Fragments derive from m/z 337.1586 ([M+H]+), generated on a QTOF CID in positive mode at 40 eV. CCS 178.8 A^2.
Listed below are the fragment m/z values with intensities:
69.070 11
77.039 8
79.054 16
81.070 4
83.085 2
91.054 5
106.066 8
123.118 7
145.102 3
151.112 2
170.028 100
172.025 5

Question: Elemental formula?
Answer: C17H24N2O3S
Question: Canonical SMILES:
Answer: CC1(C)C(C=C(C)C)C1C(=O)NCc1cccc(S(N)(=O)=O)c1
Question: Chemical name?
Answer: 2,2-dimethyl-3-(2-methylprop-1-en-1-yl)-N-[(3-sulfamoylphenyl)methyl]cyclopropane-1-carboxamide
